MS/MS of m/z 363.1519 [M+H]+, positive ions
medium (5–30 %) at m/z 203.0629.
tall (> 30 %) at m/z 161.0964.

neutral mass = 362.1442
candidate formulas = C13H28ClFN2O4S (+1.1 ppm), C19H20F2N2O3 (+1.2 ppm), C20H27O2PS (-6.4 ppm), C17H20ClFN6 (+6.7 ppm); 90 CHNOPSFCl formulas within 10 ppm
formula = C19H20F2N2O3
fragments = 203.0629 C8H9F2N2O2+, 161.0964 C11H13O+
rdbe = 10
groups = amide, benzene ring, pyridine
smiles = Cc1cc(C)c2c(c1)C(NC(=O)c1cccnc1OCC(F)F)CCO2
instrument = Bruker timsTOF Pro 2
collision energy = 20 eV
ccs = 181.2
